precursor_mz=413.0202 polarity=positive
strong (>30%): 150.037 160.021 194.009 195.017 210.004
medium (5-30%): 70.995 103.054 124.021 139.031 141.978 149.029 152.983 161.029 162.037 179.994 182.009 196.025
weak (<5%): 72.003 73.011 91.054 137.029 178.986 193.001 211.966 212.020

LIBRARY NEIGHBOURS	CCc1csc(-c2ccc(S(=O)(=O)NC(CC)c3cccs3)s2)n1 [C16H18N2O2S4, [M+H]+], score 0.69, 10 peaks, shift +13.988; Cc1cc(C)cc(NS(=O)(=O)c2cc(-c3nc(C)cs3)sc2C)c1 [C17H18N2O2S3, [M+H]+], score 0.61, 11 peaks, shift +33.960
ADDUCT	[M+H]+
FORMULA	C17H17ClN2O2S3
FRAGMENTS	196.025 C9H10NS2+, 195.017 C9H9NS2+, 194.009 C9H8NS2+, 182.009 C8H8NS2+, 179.994 C8H6NS2+, 141.978 C5H4NS2+, 139.031 C8H8Cl+, 103.054 C8H7+
SMILES	Cc1csc(-c2cc(S(=O)(=O)NCCc3ccc(Cl)cc3)c(C)s2)n1
NAME	N-[2-(4-chlorophenyl)ethyl]-2-methyl-5-(4-methyl-1,3-thiazol-2-yl)thiophene-3-sulfonamide
INSTRUMENT	Orbitrap ID-X
COLLISION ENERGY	60% (normalized)
